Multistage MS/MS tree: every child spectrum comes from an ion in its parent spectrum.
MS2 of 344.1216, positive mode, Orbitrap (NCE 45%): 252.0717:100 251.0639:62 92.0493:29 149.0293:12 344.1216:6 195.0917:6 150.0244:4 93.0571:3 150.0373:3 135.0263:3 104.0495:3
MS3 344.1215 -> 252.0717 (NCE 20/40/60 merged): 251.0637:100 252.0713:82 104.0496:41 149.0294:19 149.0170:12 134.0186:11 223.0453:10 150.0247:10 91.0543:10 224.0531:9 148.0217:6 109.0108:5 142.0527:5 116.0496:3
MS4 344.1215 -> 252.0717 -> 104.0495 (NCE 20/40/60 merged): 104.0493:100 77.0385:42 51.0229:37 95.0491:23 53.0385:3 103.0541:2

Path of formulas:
C21H18N3S+ -(C6H6N)-> C15H12N2S+
Which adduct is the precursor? [M+H]+
What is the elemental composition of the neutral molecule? C21H17N3S
Identify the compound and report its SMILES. c1ccc(N=c2scc(-c3ccccc3)n2Cc2cccnc2)cc1
